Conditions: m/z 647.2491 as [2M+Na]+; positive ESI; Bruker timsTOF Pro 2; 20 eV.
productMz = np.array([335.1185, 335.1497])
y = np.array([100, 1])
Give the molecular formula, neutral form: C15H18F2N2O3
